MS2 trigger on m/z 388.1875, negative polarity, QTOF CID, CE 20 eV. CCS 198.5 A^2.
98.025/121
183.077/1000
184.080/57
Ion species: [M+HCOO]-. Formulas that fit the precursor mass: C19H25N3O3 (-0.9 ppm), C12H31ClN5O2P (-3.2 ppm), C16H26FN3O4 (-4.2 ppm), C17H30NO4P (-5.7 ppm), C12H30N3O6P (+6.0 ppm); 38 CHNOPSFCl formulas within 10 ppm. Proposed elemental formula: C19H25N3O3. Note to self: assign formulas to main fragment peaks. 183.077 C8H11N2O3-; 98.025 C4H4NO2-. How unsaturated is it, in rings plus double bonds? 9. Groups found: amide; benzene ring. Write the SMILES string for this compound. CC(=O)NCCNC(=O)CCC(=O)N1CC=C(c2ccccc2)CC1.
